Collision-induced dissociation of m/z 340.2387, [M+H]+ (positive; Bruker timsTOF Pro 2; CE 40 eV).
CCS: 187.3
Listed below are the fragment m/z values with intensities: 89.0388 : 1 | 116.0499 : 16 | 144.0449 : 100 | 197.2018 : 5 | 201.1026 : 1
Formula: C21H29N3O
Smiles: O=C(c1ccc2cc[nH]c2c1)N1CCCN(CC2CCCCC2)CC1
